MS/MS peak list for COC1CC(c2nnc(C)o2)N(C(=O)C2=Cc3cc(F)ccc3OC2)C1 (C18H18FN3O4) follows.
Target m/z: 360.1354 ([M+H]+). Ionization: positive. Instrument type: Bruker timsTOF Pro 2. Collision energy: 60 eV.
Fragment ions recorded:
+++, > 30 %: 149.040	133.045	101.038
++, 5–30 %: 177.035	121.045
+, ≤ 5 %: 75.022	83.029	107.030
Collision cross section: 185.2
